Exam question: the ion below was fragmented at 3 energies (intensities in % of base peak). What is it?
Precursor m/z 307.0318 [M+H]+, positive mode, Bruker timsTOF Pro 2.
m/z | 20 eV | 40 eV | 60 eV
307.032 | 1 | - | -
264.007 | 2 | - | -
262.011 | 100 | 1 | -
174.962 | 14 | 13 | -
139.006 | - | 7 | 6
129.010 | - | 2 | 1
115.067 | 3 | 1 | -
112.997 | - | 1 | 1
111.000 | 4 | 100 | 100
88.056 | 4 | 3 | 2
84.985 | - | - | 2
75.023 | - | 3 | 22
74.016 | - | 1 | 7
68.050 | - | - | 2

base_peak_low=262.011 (C10H10ClFNO2S+); base_peak_high=111.000 (C6H4Cl+)
Q: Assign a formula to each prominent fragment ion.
262.011 C10H10ClFNO2S+, 174.962 C6H4ClO2S+, 111.000 C6H4Cl+, 75.023 C6H3+
What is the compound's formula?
C11H12ClFN2O3S
Proposed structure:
NC(=O)C1CC(F)CN1S(=O)(=O)c1cccc(Cl)c1
Compound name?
(2S,4R)-1-(3-chlorobenzenesulfonyl)-4-fluoropyrrolidine-2-carboxamide
